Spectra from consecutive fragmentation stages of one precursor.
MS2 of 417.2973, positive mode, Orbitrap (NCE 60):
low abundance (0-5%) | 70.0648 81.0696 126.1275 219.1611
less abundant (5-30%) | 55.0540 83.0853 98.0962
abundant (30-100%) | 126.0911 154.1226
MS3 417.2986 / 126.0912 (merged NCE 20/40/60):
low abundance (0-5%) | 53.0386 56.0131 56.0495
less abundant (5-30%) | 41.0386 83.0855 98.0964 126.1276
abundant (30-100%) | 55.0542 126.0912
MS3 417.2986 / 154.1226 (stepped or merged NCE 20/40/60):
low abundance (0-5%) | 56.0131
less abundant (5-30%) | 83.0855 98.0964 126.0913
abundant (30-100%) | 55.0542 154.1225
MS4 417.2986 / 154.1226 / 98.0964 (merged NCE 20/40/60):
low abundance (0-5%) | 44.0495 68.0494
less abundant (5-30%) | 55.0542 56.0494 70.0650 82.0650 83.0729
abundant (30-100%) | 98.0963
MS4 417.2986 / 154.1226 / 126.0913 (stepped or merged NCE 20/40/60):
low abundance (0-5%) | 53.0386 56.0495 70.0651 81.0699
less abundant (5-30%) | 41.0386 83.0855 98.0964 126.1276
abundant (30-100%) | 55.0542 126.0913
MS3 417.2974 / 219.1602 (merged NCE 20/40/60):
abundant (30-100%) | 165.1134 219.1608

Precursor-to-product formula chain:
C22H37N6O2+, minus C15H25N5O gives C7H12NO+
C22H37N6O2+, minus C13H21N5O gives C9H16NO+, minus C3H4O gives C6H12N+
C22H37N6O2+, minus C13H21N5O gives C9H16NO+, minus C2H4 gives C7H12NO+
C22H37N6O2+, minus C10H18N2O2 gives C12H19N4+
ADDUCT	[M+H]+
FORMULA	C22H36N6O2
SMILES	C1CN(c2nnc(C3CCCC3)n2CCC(=O)N2CCCCCC2)CCC1C(N)=O
